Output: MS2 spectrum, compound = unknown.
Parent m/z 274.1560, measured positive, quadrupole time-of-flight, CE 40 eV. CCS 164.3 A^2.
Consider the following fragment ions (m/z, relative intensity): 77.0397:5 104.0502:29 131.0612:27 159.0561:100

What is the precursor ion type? [M+H]+. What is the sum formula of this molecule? C15H19N3O2. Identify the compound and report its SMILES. Cc1cc(C(=O)N2CCC(CO)CC2)c2n[nH]cc2c1.
